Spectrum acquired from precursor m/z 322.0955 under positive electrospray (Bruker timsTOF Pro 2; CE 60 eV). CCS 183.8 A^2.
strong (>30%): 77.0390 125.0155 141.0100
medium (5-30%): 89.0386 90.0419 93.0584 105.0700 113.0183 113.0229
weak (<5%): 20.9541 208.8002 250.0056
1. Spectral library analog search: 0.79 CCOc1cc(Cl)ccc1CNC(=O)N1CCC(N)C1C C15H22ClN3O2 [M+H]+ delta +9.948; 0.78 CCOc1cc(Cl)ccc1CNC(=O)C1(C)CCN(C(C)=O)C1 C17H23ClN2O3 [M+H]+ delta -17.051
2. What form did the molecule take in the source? [M+H]+
3. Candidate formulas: C12H19NO7S (0.0 ppm), C15H16ClN3O3 (+0.6 ppm), C13H15N5O3S (-4.2 ppm), C14H21Cl2NO3 (-5.1 ppm), C8H18F2N3O6P (-5.9 ppm); 66 CHNOPSFCl formulas within 10 ppm
4. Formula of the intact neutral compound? C15H16ClN3O3
5. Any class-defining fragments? 125.0155 = chlorobenzyl, 77.0390 = phenyl
6. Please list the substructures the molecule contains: amide, benzene ring, aryl chloride
7. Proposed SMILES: CCOc1cc(Cl)ccc1CNC(=O)c1ccc(=O)n(C)n1
